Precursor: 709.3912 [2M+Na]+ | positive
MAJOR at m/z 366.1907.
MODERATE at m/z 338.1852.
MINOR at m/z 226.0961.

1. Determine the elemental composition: C18H25N5O2
2. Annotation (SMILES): CN(Cc1nnn(CC(O)C2CCCCC2)n1)C(=O)c1ccccc1
3. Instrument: Bruker timsTOF Pro 2
4. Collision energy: 40 eV
5. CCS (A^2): 260.9
